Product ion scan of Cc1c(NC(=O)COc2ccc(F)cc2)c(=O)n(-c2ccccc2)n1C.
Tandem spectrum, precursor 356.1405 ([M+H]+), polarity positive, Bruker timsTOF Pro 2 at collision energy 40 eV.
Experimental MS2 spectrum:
m/z:
77.0387; 83.0603; 84.0679; 95.0292; 97.0450; 104.0496; 117.0575; 123.0557; 125.0402; 185.0708; 198.1032; 202.0984; 203.1037; 216.1134; 217.0781; 226.0979
RA:
5; 9; 6; 26; 32; 4; 5; 35; 100; 3; 15; 4; 4; 10; 4; 14
Ion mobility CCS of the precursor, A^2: 185.9
